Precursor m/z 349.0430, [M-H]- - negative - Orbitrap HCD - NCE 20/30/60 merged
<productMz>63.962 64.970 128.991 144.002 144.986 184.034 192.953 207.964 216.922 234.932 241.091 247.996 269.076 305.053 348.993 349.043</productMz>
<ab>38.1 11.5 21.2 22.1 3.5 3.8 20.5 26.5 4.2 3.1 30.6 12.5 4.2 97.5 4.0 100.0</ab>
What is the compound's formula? C13H16ClFN2O4S
Can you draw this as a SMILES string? C1CC(NS(=O)(=O)c2cc(F)cc(Cl)c2)CCN1CC(=O)O
